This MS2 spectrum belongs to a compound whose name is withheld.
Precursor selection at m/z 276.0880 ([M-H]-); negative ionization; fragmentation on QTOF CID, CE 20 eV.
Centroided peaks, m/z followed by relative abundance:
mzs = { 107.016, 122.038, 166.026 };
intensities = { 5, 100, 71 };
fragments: 166.026 C8H6O4-; 122.038 C7H6O2-
formula: C14H15NO5
smiles: c1(COc2ccc(C(=O)O)cc2OC)nc(C)c(C)o1
